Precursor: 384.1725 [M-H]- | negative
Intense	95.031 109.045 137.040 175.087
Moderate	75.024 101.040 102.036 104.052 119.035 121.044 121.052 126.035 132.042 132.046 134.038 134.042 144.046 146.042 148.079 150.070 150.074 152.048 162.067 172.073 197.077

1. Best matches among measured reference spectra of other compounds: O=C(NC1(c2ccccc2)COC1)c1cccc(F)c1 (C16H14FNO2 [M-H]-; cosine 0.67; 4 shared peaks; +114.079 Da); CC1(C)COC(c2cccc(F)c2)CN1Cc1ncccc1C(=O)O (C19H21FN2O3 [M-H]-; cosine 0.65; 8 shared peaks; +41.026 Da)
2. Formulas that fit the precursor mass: C21H24FN3O3 (-1.0 ppm), C16H33ClFN3S2 (+2.4 ppm), C17H33Cl2NO4 (+2.9 ppm); 76 CHNOPSFCl formulas within 10 ppm
3. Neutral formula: C21H24FN3O3
4. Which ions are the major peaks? 109.045 C7H6F-, 101.040 C8H5-, 95.031 C6H4F-
5. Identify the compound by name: 2-{2-[2-(3-fluorophenyl)morpholin-4-yl]acetamido}-N-methyl-2-phenylacetamide
6. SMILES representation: CNC(=O)C(NC(=O)CN1CCOC(c2cccc(F)c2)C1)c1ccccc1
7. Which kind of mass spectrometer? Bruker timsTOF Pro 2
8. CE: 60 eV
9. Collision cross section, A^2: 196.6
